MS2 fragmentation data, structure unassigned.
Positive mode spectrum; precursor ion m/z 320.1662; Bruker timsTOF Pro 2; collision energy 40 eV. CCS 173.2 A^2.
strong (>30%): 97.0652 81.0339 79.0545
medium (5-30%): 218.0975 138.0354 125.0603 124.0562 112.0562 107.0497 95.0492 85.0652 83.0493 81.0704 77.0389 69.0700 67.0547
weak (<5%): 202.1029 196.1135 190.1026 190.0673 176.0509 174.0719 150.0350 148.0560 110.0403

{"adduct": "[M+H]+", "neutral_mass": "319.1584", "precursor_ion": "C18H23FNO3+", "fragments": "124.0562 C7H7FN+, 97.0652 C6H9O+, 81.0339 C5H5O+, 79.0545 C6H7+, 77.0389 C6H5+", "diagnostic_ions": "77.0389 = phenyl", "formula": "C18H22FNO3", "rdbe": "8", "groups": "amide; benzene ring; aryl fluoride", "smiles": "O=C(C1CC2CCC1O2)N(c1cccc(F)c1)C1CCOCC1"}
